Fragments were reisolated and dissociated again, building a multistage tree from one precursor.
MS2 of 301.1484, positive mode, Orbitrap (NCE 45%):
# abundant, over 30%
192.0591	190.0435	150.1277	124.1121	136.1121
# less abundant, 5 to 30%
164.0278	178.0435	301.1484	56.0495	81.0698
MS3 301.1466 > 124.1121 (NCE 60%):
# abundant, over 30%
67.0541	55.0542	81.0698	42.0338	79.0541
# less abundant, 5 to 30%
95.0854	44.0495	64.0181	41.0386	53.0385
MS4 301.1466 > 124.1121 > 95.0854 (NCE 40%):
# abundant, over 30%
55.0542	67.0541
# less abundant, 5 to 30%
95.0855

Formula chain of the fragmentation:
C16H21N4S+ -(C8H7N3S)-> C8H14N+ -(CH3N)-> C7H11+
Question: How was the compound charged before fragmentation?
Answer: [M+H]+
Question: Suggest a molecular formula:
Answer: C16H20N4S
Question: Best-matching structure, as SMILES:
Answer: c1nc(N2CC(N3CC4CCCC4C3)C2)c2ccsc2n1
Question: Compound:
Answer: 3-{octahydrocyclopenta[c]pyrrol-2-yl}-1-{thieno[2,3-d]pyrimidin-4-yl}azetidine
